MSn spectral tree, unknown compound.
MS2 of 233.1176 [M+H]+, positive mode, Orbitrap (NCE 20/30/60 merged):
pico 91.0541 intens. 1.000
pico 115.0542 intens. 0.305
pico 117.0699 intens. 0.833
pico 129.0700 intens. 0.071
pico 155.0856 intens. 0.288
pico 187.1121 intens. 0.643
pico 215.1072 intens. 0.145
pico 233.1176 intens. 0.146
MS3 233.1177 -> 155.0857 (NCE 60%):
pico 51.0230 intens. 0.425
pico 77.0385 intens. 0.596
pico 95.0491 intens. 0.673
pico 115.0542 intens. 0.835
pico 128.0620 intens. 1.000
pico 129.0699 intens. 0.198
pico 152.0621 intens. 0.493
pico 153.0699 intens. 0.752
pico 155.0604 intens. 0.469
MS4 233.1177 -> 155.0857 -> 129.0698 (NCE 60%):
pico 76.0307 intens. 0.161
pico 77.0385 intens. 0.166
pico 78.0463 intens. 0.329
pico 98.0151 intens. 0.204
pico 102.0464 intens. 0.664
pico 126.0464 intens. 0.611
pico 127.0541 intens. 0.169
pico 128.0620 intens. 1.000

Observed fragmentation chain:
C14H17O3+ -(C2H6O3)-> C12H11+ -(C2H2)-> C10H9+
Which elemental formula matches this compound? C14H16O3
Biosynthetic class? Shikimates and Phenylpropanoids > Styrylpyrones
Which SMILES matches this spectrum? COC1=CC(=O)OC(CCc2ccccc2)C1
Identified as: Dihydrokavain
Top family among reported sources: Piperaceae
